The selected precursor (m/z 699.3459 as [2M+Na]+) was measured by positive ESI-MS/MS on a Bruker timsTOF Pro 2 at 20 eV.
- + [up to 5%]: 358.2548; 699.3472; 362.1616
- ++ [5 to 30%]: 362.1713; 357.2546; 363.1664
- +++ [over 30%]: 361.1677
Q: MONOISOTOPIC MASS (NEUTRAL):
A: 338.1776
Q: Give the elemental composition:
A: C16H26N4O2S
